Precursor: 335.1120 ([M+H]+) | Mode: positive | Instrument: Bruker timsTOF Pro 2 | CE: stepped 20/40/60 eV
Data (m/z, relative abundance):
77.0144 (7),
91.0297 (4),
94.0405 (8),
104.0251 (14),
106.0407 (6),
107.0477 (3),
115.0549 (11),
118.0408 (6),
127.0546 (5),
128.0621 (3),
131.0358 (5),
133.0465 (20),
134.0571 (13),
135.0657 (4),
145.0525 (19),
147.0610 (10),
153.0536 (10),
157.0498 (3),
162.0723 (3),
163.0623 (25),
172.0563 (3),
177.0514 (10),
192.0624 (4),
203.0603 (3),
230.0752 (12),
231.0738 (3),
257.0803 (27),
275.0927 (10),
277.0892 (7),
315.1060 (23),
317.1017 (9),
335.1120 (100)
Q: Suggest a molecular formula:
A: C16H13F3N4O
Q: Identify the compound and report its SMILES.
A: N#Cc1cnc(N2CC(O)CC2c2ccccc2C(F)(F)F)cn1
